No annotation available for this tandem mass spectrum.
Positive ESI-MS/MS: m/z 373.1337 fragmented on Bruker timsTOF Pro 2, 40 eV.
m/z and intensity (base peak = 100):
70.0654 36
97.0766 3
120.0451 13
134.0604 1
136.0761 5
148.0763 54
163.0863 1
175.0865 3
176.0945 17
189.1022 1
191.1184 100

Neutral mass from [M+H]+: 373.1337 - 1.0073 = 372.1264 Da.
113 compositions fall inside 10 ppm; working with C18H20N4O3S (+2.2 ppm; RDBE 11).
So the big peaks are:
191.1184 C11H15N2O+, loss of C7H6N2O2S
176.0945 C10H12N2O+, loss of C8H9N2O2S
175.0865 C10H11N2O+, loss of C8H10N2O2S
148.0763 C9H10NO+, loss of C9H11N3O2S
136.0761 C8H10NO+, loss of C10H11N3O2S
120.0451 C7H6NO+, loss of C11H15N3O2S
70.0654 C4H8N+, loss of C14H13N3O3S
The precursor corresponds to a C18H20N4O3S species with structure O=S1(=O)NC(CN2CCN(c3ccc(O)cc3)CC2)=Nc2ccccc21.
